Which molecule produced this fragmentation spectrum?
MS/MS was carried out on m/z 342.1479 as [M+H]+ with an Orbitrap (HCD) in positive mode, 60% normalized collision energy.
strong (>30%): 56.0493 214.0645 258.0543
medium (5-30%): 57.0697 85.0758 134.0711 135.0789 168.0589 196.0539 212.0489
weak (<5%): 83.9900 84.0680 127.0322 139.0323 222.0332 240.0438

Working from [M+H]+: M = 342.1479 - 1.0073 = 341.1406 Da.
Candidate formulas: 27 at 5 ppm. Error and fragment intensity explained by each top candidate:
C15H23N3O4S -0.9 ppm, 100%
C13H17F2N7O2 -1.6 ppm, 90%
C14H21FN5O2P -3.1 ppm, 91%
C14H21FN5O2P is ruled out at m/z 196.0539, a fragment that C15H23N3O4S explains as C8H10N3OS+.
On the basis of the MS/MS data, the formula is C15H23N3O4S (-0.9 ppm; 6 rings and double bonds).
Observed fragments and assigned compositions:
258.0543 C9H12N3O4S+, loss of C6H12
214.0645 C8H12N3O2S+, loss of C7H12O2
196.0539 C8H10N3OS+, loss of C7H14O3
168.0589 C7H10N3S+, loss of C8H14O4
85.0758 C4H9N2+, loss of C11H15NO4S
57.0697 C4H9+, loss of C11H15N3O4S; butyl cation
56.0493 C3H6N+, loss of C12H18N2O4S
Substructure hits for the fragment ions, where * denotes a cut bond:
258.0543 *OC(=O)c1csc(N2CCN(C(=O)O*)CC2)n1
168.0589 *c1csc(N2CCN(*)CC2)n1
85.0758 *N1CCN(*)CC1
57.0697 *C(C)(C)C
Formula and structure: C15H23N3O4S; n1c(C(=O)OCC)csc1N1CCN(C(=O)OC(C)(C)C)CC1
